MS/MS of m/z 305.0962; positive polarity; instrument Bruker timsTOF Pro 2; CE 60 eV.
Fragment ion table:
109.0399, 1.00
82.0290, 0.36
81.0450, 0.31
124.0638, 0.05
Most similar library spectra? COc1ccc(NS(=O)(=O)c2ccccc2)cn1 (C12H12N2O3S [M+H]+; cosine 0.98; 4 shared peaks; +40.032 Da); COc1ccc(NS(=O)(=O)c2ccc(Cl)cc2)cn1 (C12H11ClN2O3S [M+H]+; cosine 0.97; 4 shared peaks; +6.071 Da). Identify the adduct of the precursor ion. [M+H]+. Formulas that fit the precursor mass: C10H19F3N2OS2 (-0.5 ppm), C15H16N2O3S (+2.5 ppm), C12H14F2N2O5 (+6.1 ppm), C8H13FN8O2S (+7.6 ppm); 59 CHNOPSFCl formulas within 10 ppm. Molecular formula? C15H16N2O3S. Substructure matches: methoxy, sulfonamide, benzene ring, pyridine. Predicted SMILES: c1nc(OC)ccc1NS(=O)(=O)c1ccc2c(c1)CCC2.
